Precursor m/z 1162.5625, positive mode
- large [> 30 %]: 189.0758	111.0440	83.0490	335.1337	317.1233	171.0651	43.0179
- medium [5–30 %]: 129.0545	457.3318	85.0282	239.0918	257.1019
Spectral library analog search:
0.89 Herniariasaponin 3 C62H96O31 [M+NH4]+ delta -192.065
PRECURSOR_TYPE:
[M+NH4]+
Exact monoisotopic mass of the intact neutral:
1144.5302
Elemental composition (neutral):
C55H84O25
Ion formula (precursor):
C55H88NO25+
Assign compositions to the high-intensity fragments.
335.1337 C14H23O9+; 317.1233 C14H21O8+; 189.0758 C8H13O5+; 129.0545 C6H9O3+; 111.0440 C6H7O2+; 85.0282 C4H5O2+; 83.0490 C5H7O+; 43.0179 C2H3O+
Unsaturation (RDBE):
14
Structural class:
Lipids and lipid-like molecules > Prenol lipids > Terpene glycosides
Substructure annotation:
carboxylic acid; ester; alcohol; glycoside
SMILES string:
C(=O)(O)C1OC(OC2C(O)CC3(C)C(CCC4(C)C3CC=C3C5CC(C)(C)CCC5(C(=O)OC5OC(C)C(OC(C)=O)C(OC6OCC(O)(CO)C6O)C5OC5OC(C)C(O)C(O)C5O)CCC34C)C2(C)C(=O)O)C(O)C(O)C1O
Instrument:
Orbitrap ID-X, MSn scans merged into one pseudo-MS2
Energy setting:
stepped or merged NCE 15/20/40/60
